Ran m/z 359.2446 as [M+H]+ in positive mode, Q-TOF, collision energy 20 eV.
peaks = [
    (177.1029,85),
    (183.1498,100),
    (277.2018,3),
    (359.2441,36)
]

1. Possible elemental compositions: C11H32FN8O2P (+0.9 ppm), C20H30N4O2 (+1.2 ppm), C10H28F2N10O2 (+2.4 ppm), C15H30F4N4O (+4.9 ppm); 25 CHNOPSFCl formulas within 10 ppm
2. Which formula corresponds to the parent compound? C20H30N4O2
3. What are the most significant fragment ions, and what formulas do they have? 277.2018 C15H25N4O+; 183.1498 C10H19N2O+; 177.1029 C10H13N2O+
4. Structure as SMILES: CC1CC1C(=O)NC1CCN(C(=O)c2c[nH]nc2C2CCCCC2)CC1
5. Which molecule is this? N-[1-(3-cyclohexyl-1H-pyrazole-4-carbonyl)piperidin-4-yl]-2-methylcyclopropane-1-carboxamide
